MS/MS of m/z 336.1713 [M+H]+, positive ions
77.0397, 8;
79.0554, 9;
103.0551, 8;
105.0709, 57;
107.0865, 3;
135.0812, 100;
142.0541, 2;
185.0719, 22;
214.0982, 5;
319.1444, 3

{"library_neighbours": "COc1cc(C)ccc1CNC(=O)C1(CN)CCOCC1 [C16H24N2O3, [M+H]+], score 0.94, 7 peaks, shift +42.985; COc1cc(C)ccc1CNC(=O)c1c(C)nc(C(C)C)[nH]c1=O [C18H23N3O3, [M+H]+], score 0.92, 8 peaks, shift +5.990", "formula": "C20H21N3O2", "fragments": "185.0719 C11H9N2O+; 135.0812 C9H11O+; 105.0709 C8H9+", "groups": "amide; methoxy; benzene ring; pyrazole", "smiles": "COc1cc(C)ccc1CNC(=O)c1cc(C)n(-c2ccccc2)n1", "name": "N-[(2-methoxy-4-methylphenyl)methyl]-5-methyl-1-phenyl-1H-pyrazole-3-carboxamide", "instrument": "Bruker timsTOF Pro 2", "collision_energy": "20/40/60 eV combined", "ccs": "273.1"}
